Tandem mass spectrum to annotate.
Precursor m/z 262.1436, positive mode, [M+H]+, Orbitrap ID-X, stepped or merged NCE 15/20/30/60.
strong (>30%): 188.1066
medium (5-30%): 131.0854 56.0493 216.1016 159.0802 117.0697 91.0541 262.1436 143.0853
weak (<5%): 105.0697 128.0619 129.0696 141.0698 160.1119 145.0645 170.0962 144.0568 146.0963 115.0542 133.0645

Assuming [M+H]+, subtracting the adduct gives 262.1436 - 1.0073 = 261.1363 Da for the neutral.
Filtering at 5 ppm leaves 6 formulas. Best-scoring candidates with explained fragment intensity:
C13H21F2NS +0.2 ppm, 13%
C15H19NO3 -0.7 ppm, 100%
C8H19N7OS -3.3 ppm, 13%
C9H20N5O2P +3.3 ppm, 43%
Most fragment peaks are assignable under C15H19NO3, so it is kept (-0.7 ppm, RDBE 7).
How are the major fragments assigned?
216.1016 C13H14NO2+, loss of ethanol (C2H6O)
188.1066 C12H14NO+, loss of C3H6O2
159.0802 C11H11O+, loss of C4H9NO2
131.0854 C10H11+, loss of C5H9NO3
56.0493 C3H6N+, loss of C12H14O3
Explained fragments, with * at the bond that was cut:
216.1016 *C(=O)CN1C(=O)CC(c2ccccc2)C1C
188.1066 *CN1C(=O)CC(c2ccccc2)C1C
159.0802 *C(=O)CC(c1ccccc1)C(*)C
131.0854 *CC(c1ccccc1)C(*)C
Output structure CCOC(=O)CN1C(=O)CC(c2ccccc2)C1C, formula C15H19NO3.
A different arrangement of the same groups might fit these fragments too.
